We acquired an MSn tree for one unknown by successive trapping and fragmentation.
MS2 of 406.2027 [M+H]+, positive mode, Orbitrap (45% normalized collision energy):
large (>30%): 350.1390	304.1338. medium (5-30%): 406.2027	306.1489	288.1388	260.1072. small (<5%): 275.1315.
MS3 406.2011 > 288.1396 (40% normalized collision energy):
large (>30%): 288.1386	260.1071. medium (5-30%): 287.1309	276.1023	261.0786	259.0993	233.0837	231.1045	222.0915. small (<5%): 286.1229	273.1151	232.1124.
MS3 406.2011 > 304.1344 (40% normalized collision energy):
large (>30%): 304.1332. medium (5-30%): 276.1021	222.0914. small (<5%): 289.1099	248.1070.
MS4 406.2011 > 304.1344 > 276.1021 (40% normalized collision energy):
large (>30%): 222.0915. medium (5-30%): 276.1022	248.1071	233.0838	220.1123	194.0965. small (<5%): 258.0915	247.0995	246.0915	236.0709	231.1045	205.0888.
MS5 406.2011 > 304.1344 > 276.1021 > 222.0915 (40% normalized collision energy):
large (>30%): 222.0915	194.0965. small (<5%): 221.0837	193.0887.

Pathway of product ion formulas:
C25H28NO4+ -(C5H10O3)-> C20H18NO+
C25H28NO4+ -(C5H10O2)-> C20H18NO2+ -(C2H4)-> C18H14NO2+ -(C3H2O)-> C15H12NO+
Formula: C25H27NO4. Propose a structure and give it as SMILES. Cc1nc2ccccc2c(-c2ccc3c(c2)CCCO3)c1C(OC(C)(C)C)C(=O)O.
